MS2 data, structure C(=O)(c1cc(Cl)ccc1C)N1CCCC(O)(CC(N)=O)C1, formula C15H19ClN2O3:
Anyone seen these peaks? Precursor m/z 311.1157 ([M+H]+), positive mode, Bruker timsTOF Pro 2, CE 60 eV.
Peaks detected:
89.040 / 0.12
90.048 / 0.08
99.000 / 0.17
125.016 / 1.00
153.011 / 0.14
